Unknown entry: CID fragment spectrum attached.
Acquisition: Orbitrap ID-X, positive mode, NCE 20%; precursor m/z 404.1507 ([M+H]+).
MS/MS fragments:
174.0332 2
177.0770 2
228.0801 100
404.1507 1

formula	C17H21N7O3S
groups	sulfonamide, piperidine, imidazole, pyrazole, pyrimidine
smiles	Cn1cc(-c2cnc(OC3CCN(S(=O)(=O)c4nccn4C)CC3)nc2)cn1
name	2-({1-[(1-methyl-1H-imidazol-2-yl)sulfonyl]piperidin-4-yl}oxy)-5-(1-methyl-1H-pyrazol-4-yl)pyrimidine
